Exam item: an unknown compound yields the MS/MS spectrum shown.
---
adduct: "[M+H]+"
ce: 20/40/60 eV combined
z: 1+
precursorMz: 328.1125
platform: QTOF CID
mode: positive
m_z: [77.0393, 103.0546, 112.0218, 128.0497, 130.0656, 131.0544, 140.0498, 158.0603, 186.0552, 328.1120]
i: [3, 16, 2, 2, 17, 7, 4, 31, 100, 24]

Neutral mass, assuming [M+H]+: 328.1125 - 1.0073 = 327.1052 Da.
My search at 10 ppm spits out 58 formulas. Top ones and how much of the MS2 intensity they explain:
C14H16ClF2N5 -3.1 ppm, 100%
C17H17N3O2S +3.3 ppm, 100%
C19H15F2NO2 -5.7 ppm, 100%
C14H15F2N3O4 +6.6 ppm, 100%
Peak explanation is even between C17H17N3O2S and C14H16ClF2N5. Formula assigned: C17H17N3O2S (+3.3 ppm, RDBE 11).
Peak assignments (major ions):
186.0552 C11H8NO2+, loss of C6H10N2S
158.0603 C10H8NO+, loss of C7H10N2OS
140.0498 C10H6N+, loss of C7H12N2O2S
130.0656 C9H8N+, loss of C8H10N2O2S
77.0393 C6H5+, loss of C11H13N3O2S
Cleaved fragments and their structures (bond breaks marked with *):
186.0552 *C(=O)c1ccc(-c2ccco2)nc1C
158.0603 *c1ccc(-c2ccco2)nc1C
All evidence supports C17H17N3O2S with the connectivity Cc1nc(CN(C)C(=O)c2ccc(-c3ccco3)nc2C)cs1.
Isomeric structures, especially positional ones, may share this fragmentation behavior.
